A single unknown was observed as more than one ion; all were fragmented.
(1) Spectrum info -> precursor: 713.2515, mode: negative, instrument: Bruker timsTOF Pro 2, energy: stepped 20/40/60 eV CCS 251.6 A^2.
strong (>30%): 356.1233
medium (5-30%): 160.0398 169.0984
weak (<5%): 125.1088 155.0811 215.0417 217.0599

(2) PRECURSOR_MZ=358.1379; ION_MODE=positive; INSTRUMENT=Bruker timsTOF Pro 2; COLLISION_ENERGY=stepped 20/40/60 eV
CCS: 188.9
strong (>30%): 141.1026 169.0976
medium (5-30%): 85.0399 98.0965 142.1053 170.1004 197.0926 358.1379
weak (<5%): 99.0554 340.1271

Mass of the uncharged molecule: 357.1294 from 713.2515 as [2M-H]-; 357.1306 from 358.1379 as [M+H]+.
1. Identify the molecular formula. C16H18F3N3O3
2. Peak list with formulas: from the [2M-H]- precursor, 356.1233 C16H17F3N3O3-; 217.0599 C9H8F3N2O-; 169.0984 C8H13N2O2-; 160.0398 C9H6NO2-
3. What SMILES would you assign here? CC(C)CC1NC(=O)N(CC(=O)Nc2ccc(C(F)(F)F)cc2)C1=O
